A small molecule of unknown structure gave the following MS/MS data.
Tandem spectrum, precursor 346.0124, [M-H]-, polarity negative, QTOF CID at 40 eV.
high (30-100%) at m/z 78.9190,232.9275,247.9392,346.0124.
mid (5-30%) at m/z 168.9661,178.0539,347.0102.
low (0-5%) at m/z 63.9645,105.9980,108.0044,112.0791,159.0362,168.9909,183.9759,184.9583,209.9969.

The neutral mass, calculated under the [M-H]- assumption, is 346.0124 + 1.0073 = 347.0197 Da.
The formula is C13H18BrNO3S (+1.7 ppm, RDBE 5).
Peak-by-peak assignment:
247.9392 C7H7BrNO2S-, loss of C6H10O
232.9275 C7H6BrO2S-, loss of C6H11NO
178.0539 C6H12NO3S-, loss of C7H5Br
168.9661 C7H6Br-, loss of C6H11NO3S
78.9190 Br-, loss of C13H17NO3S; bromide
Parts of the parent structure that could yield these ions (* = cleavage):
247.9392 *NS(=O)(=O)c1ccc(Br)cc1C
232.9275 *S(=O)(=O)c1ccc(Br)cc1C
178.0539 *S(=O)(=O)NC(C)C1CCOC1
168.9661 *c1ccc(Br)cc1C
Taken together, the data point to C1CC(C(C)NS(=O)(=O)c2ccc(Br)cc2C)CO1 (C13H18BrNO3S).
